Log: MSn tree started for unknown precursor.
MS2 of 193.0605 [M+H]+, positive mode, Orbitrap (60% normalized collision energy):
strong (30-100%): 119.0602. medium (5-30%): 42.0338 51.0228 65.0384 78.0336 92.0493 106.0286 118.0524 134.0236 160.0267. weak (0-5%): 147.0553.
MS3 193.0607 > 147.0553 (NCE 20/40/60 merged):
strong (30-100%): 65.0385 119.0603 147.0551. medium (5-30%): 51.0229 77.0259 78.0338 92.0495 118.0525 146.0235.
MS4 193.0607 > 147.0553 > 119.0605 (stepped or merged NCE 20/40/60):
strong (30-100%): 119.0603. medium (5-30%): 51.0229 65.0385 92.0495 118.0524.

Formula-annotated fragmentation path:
C9H9N2O3+ -(CH2O2)-> C8H7N2O+ -(CO)-> C7H7N2+
{"formula": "C9H8N2O3", "smiles": "n1(C)cc(-c2ccoc2C(=O)O)cn1"}
